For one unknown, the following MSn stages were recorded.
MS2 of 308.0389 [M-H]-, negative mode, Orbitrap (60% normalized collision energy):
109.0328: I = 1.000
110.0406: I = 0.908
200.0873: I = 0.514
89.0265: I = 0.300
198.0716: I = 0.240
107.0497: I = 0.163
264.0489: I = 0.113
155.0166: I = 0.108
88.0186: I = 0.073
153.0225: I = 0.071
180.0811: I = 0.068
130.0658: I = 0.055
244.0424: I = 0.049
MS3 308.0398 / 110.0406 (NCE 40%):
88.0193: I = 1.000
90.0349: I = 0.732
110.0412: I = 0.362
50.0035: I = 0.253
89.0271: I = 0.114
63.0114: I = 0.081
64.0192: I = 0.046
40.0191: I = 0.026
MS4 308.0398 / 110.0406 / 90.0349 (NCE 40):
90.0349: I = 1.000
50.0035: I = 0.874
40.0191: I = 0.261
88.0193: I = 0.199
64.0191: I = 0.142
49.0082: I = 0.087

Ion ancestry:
C14H11FNO4S-, minus C8H6O4S gives C6H5FN-, minus FH gives C6H4N-
1. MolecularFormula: C14H12FNO4S
2. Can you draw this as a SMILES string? Cc1cccc(S(=O)(=O)Nc2ccc(C(=O)O)c(F)c2)c1
